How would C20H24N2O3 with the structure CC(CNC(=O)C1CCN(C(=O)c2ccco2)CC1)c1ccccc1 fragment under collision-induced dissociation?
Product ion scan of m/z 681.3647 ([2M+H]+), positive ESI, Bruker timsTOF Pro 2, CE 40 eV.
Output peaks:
84.080:7 112.076:18 119.086:3 178.079:6 178.085:3 206.081:32 206.086:7 207.080:2 341.184:100
CCS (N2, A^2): 269.6
